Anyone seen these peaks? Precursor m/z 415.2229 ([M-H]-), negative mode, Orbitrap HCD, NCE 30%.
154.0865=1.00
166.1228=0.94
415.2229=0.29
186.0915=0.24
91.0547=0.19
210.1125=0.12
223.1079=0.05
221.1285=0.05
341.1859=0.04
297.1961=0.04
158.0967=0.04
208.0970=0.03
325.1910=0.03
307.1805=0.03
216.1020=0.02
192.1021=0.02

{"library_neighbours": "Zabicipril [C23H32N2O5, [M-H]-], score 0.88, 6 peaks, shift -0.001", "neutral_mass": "416.2311", "candidate_formulas": "C17H33N6O4P (+0.2 ppm), C16H35ClF2N6S (+0.3 ppm), C15H36N4O7S (-0.7 ppm), C23H32N2O5 (-2.3 ppm), C19H28N8O3 (+4.2 ppm); 41 CHNOPSFCl formulas within 5 ppm", "formula": "C23H32N2O5", "groups": "carboxylic acid, ester, amide, secondary amine, benzene ring, pyrrolidine", "name": "Ramipril (Altace)", "smiles": "CCOC(=O)C(CCc1ccccc1)NC(C)C(=O)N1C(C(=O)O)CC2CCCC21"}
